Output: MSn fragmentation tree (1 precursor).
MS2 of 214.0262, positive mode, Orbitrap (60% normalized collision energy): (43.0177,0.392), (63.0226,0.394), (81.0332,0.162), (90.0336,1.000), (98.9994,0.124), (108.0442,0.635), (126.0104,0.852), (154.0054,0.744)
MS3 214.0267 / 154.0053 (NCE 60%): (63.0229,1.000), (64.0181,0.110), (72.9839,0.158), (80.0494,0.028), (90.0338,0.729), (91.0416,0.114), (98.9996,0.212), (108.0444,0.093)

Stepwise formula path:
C9H9ClNO3+, minus C2H4O2 gives C7H5ClNO+
Q: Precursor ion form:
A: [M+H]+
Q: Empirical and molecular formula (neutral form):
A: C9H8ClNO3
Q: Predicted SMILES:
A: CC(=O)Nc1c(Cl)cccc1C(=O)O
